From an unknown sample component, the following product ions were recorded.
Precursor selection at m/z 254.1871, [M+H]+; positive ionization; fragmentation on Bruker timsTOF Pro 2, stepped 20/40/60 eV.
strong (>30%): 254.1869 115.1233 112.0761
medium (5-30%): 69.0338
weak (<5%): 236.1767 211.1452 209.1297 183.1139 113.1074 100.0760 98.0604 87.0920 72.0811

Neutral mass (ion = [M+H]+): 254.1871 - 1.0073 = 253.1798 Da.
Within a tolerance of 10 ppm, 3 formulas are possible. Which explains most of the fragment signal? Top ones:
C10H24FN3O3 -1.4 ppm, 51%
C13H23N3O2 +3.1 ppm, 100%
C8H24ClN7 +6.5 ppm, 45%
In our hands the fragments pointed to C13H23N3O2: +3.1 ppm, RDBE 4.
Here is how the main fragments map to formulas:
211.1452 C11H19N2O2+, loss of C2H5N
209.1297 C11H17N2O2+, loss of dimethylamine or ethylamine (C2H7N)
115.1233 C6H15N2+, loss of C7H9NO2
112.0761 C6H10NO+, loss of C7H14N2O
100.0760 C5H10NO+, loss of C8H14N2O
69.0338 C4H5O+, loss of C9H19N3O
Fragment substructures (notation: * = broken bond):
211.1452 *CCN(CC*)C(=O)C1CC(C)CC(=O)N1
209.1297 *CCN(CC*)C(=O)C1CC(C)CC(=O)N1
115.1233 *N1CCN(CC)CC1
112.0761 *C1CC(C)CC(=O)N1
Answer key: (4S,6S)-6-(4-ethylpiperazine-1-carbonyl)-4-methylpiperidin-2-one (C13H23N3O2); SMILES O=C1CC(C)CC(C(=O)N2CCN(CC)CC2)N1
Stereochemistry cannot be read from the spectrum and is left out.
